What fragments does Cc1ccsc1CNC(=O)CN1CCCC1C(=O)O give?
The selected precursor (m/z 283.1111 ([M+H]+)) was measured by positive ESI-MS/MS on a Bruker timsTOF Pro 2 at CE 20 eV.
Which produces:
strong (>30%): 111.027 [C6H7S+]
medium (5-30%): 128.071 [C6H10NO2+] 237.106 [C12H17N2OS+]
weak (<5%): 171.077 [C7H11N2O3+] 185.092 [C8H13N2O3+] 283.112 [C13H19N2O3S+]
Ion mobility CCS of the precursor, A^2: 168.4
